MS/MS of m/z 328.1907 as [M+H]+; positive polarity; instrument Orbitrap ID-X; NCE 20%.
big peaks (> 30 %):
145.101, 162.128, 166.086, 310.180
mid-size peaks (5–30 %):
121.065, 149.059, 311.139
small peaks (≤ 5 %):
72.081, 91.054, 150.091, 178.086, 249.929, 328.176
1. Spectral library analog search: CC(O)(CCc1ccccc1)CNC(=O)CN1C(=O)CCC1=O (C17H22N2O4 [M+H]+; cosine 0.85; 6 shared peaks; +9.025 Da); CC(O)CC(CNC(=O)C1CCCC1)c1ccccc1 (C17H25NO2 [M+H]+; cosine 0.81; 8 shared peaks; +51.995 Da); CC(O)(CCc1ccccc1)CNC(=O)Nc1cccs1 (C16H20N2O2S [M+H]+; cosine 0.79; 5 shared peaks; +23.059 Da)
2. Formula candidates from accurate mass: C20H25NO3 (-0.1 ppm), C10H23F2N7O3 (+1.2 ppm), C13H31ClN3O2P (-2.5 ppm), C14H26N5O2P (+3.1 ppm); 15 CHNOPSFCl formulas within 5 ppm
3. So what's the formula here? C20H25NO3
4. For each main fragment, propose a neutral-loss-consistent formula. 310.180 C20H24NO2+; 162.128 C11H16N+; 145.101 C11H13+
5. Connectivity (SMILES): COc1cccc(CC(=O)NCC(C)(O)CCc2ccccc2)c1
